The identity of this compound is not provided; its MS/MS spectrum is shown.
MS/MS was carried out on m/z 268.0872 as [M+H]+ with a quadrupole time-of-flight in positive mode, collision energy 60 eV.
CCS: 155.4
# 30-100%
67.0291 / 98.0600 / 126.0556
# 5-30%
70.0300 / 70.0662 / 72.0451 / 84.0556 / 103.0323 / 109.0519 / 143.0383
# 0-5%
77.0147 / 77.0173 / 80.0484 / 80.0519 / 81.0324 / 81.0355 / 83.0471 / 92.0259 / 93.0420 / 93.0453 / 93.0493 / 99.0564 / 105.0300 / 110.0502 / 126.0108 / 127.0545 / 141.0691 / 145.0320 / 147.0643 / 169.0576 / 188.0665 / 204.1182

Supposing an [M+H]+ ion, M works out to 268.0872 - 1.0073 = 267.0799 Da.
Searched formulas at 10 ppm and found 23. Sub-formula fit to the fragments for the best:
C7H14FN5O3S -0.8 ppm, 99%
C8H18N3O3PS -2.7 ppm, 100%
C10H13N5O2S +3.5 ppm, 99%
C8H15FN3O4P +5.6 ppm, 98%
C11H14N3O3P +9.9 ppm, 97%
Same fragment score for C10H13N5O2S and C8H18N3O3PS; reported formula C10H13N5O2S (error +3.5 ppm, RDBE 7).
So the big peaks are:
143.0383 C4H7N4S+, loss of C6H7NO2
126.0556 C6H8NO2+, loss of C4H6N4S
109.0519 C4H5N4+, loss of C6H9NO2S
98.0600 C5H8NO+, loss of C5H6N4OS
81.0324 C5H5O+, loss of C5H9N5OS
72.0451 C3H6NO+, loss of C7H8N4OS
70.0662 C4H8N+, loss of C6H6N4O2S; pyrrolinium (proline/pyrrolidine immonium)
70.0300 C3H4NO+, loss of C7H10N4OS
These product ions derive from Nc1cc(N)nc(SCCN2C(=O)CCC2=O)n1, molecular formula C10H13N5O2S.
